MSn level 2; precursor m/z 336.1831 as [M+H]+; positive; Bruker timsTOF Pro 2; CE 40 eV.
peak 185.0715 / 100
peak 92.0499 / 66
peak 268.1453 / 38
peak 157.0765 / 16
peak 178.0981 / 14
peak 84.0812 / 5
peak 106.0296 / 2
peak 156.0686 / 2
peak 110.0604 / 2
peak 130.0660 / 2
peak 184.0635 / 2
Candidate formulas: C8H24ClF2N9O (-0.6 ppm), C16H30FNOS2 (+1.6 ppm), C19H21N5O (+3.6 ppm), C18H25NO5 (+7.6 ppm); 25 CHNOPSFCl formulas within 10 ppm. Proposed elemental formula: C19H21N5O. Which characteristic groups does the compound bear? amide, pyridine, pyrrolidine, pyrazole. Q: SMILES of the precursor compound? O=C(c1cccn1Cc1cccnc1)N1CCCC1Cn1cccn1.
